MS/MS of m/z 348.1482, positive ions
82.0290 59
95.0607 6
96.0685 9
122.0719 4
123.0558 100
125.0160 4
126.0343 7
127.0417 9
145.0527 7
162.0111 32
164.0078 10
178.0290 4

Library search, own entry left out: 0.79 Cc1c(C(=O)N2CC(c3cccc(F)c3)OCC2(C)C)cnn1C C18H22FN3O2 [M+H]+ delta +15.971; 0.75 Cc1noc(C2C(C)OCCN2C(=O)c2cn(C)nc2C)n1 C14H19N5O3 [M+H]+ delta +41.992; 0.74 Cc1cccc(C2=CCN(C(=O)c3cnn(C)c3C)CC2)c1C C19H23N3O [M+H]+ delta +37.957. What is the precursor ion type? [M+H]+. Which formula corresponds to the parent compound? C18H22ClN3O2. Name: 2-(2-chlorophenyl)-4-(1,5-dimethyl-1H-pyrazole-4-carbonyl)-5,5-dimethylmorpholine. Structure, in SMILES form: Cc1c(C(=O)N2CC(c3ccccc3Cl)OCC2(C)C)cnn1C. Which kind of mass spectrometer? Bruker timsTOF Pro 2. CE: 60 eV. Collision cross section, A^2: 180.3.
